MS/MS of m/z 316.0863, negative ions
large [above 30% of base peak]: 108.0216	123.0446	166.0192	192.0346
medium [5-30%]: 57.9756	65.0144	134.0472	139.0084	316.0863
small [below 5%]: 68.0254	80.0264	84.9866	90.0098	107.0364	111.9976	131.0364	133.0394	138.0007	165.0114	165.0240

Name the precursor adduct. [M-H]-. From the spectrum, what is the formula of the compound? C14H15N5O2S. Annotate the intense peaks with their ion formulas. 192.0346 C7H6N5S-; 166.0192 C5H4N5S-; 108.0216 C6H4O2-. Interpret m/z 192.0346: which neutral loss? C7H8O2. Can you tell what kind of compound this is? Organoheterocyclic compounds > Imidazopyrimidines. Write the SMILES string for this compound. COc1ccccc1OCCSc1nc2ncnc(N)c2[nH]1. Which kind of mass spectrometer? Orbitrap ID-X, MSn scans merged into one pseudo-MS2. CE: merged NCE 15/20/40/60.
